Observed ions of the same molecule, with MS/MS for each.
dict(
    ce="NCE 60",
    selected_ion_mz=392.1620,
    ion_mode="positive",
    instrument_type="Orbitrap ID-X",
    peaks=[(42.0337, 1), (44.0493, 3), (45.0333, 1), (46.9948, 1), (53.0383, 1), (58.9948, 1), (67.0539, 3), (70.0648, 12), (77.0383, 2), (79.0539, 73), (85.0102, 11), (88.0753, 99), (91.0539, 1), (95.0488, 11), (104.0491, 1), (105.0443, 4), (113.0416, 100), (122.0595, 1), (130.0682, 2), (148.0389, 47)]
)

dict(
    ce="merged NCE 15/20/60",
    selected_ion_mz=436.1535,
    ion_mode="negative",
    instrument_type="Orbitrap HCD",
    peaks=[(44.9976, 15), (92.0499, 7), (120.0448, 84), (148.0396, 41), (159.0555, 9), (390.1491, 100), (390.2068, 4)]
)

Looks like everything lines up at 391.1547 from 392.1620 as [M+H]+; 391.1553 from 436.1535 as [M+HCOO]- neutral.
formula: C19H25N3O4S
fragments: from the [M+HCOO]- precursor, 390.1491 C19H24N3O4S-, 159.0555 C9H7N2O-, 148.0396 C8H6NO2-, 120.0448 C7H6NO-, 92.0499 C6H6N-
smiles: O=C(Cn1c(=O)oc2ccccc21)NCC1(N2CCOCC2)CCSCC1
